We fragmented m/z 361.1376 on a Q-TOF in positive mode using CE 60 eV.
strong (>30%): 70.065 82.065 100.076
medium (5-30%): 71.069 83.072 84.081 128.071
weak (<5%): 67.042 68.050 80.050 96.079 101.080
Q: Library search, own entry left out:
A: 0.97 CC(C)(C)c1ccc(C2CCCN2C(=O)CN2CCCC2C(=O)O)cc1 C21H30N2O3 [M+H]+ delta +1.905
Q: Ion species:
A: [M+H]+
Q: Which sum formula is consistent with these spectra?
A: C16H19F3N2O4
Q: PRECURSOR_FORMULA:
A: C16H20F3N2O4+
Q: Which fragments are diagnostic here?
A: 70.065 = pyrrolinium (proline/pyrrolidine immonium)
Q: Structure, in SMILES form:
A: O=C(CN1CCCC1C(=O)O)NCCOc1ccc(C(F)(F)F)cc1
